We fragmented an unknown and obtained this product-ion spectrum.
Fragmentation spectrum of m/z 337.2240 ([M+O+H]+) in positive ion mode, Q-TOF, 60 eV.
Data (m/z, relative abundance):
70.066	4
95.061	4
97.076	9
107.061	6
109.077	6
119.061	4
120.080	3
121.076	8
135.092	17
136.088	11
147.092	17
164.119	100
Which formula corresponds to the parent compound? C17H28N4O2
Connectivity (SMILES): C1C(c2[nH]ncc2CN2CCCC2)CCCN1C(=O)CCOC
